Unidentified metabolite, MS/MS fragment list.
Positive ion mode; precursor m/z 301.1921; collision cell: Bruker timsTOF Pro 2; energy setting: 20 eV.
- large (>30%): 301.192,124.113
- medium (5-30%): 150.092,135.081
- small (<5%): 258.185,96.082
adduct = [M+H]+
formula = C18H24N2O2
smiles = CCOc1cccc(CNC(=O)c2cc(C)n(CC)c2C)c1
name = N-[(3-ethoxyphenyl)methyl]-1-ethyl-2,5-dimethyl-1H-pyrrole-3-carboxamide
